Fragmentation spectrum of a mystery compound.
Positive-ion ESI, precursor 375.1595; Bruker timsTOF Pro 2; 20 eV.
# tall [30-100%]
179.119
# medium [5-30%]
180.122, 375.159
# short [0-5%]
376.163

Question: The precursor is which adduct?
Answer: [M+H]+
Question: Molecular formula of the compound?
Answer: C19H23ClN4O2
Question: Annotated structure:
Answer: COCCn1cc2c(n1)C(NC(=O)N1Cc3cccc(Cl)c3C1)CCC2
